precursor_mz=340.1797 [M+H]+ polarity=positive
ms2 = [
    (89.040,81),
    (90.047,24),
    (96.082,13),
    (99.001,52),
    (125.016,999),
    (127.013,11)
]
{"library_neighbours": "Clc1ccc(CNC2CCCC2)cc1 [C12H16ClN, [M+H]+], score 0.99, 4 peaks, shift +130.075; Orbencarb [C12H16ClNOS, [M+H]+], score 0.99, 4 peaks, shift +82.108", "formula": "C17H26ClN3O2", "fragments": "125.016 C7H6Cl+, 89.040 C7H5+", "smiles": "CC(CO)NC(=O)NCC1CCN(Cc2ccccc2Cl)CC1", "instrument": "Bruker timsTOF Pro 2", "collision_energy": "60 eV", "ccs": "179.4"}
